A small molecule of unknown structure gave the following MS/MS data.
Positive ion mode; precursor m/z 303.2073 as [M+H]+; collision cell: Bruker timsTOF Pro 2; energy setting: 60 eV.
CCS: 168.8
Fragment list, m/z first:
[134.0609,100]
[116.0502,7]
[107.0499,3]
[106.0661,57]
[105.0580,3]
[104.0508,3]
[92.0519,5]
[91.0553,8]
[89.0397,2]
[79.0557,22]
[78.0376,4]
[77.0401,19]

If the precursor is [M+H]+, then M = 303.2073 - 1.0073 = 302.2000 Da.
Mass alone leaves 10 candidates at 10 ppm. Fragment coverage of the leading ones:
C11H26N8S -0.3 ppm, 31%
C15H27FN2O3 -1.8 ppm, 18%
C18H26N2O2 +2.0 ppm, 79%
C13H27ClN6 +4.8 ppm, 44%
C11H23FN8O +7.1 ppm, 48%
Top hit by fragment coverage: C18H26N2O2 [+2.0 ppm, RDBE 7]
Sub-formulas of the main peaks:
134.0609 C8H8NO+, loss of C10H19NO
106.0661 C7H8N+, loss of C11H19NO2
91.0553 C7H7+, loss of C11H20N2O2; benzyl/tropylium
79.0557 C6H7+, loss of C12H20N2O2
77.0401 C6H5+, loss of C12H22N2O2; phenyl
Pieces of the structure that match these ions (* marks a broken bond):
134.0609 *Cc1cccc(C(N)=O)c1
91.0553 *Cc1cccc(*)c1
77.0401 *c1cccc(*)c1
Candidate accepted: NC(=O)c1cccc(CN2CCCC2C2CCCCC2O)c1, C18H26N2O2.
